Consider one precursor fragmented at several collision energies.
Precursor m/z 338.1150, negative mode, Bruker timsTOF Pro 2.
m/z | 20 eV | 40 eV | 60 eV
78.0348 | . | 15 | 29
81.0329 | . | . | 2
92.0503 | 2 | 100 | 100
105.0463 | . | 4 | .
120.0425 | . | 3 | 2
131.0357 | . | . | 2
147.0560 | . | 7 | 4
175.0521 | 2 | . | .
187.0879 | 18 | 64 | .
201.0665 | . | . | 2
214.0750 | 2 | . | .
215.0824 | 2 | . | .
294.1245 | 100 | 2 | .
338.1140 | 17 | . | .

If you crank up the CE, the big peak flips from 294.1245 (C17H16N3O2-) to 92.0503 (C6H6N-).
Question: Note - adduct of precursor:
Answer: [M-H]-
Question: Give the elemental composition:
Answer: C18H17N3O4
Question: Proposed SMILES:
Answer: CC1CC(NC(=O)c2ccc(C(=O)O)nc2)C(=O)N1c1ccccc1
